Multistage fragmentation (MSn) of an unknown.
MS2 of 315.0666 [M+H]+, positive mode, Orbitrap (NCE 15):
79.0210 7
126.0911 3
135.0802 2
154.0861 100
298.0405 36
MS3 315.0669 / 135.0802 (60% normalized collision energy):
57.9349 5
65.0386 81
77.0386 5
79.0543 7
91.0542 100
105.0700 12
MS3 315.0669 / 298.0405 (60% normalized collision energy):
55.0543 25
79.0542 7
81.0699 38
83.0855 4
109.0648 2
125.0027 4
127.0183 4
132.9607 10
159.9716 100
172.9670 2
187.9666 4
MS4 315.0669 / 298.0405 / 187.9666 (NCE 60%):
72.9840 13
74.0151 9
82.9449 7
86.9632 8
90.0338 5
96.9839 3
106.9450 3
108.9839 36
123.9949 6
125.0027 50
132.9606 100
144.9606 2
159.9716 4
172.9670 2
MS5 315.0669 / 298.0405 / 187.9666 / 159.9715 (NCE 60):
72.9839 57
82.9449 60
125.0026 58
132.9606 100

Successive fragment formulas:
C14H17Cl2N2O2+, minus H3N gives C14H14Cl2NO2+, minus C7H10O gives C7H4Cl2NO+, minus CO gives C6H4Cl2N+
Q: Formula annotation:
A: C14H16Cl2N2O2
Q: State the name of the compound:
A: Lu AF21934
Q: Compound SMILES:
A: NC(=O)C1CCCCC1C(=O)Nc1ccc(Cl)c(Cl)c1
